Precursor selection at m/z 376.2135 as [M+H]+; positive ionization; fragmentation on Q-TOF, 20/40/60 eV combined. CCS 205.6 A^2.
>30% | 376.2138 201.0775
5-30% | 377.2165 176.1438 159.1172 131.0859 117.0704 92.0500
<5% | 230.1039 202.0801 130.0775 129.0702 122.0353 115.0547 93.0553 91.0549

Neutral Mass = 375.2059
Fragments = 201.0775 C10H9N4O+; 176.1438 C12H18N+; 92.0500 C6H6N+
Formula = C22H25N5O
Rdbe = 13
Smiles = CCc1ccc(C2CCN(C(=O)Nc3ccn(Cc4ccncc4)n3)C2)cc1
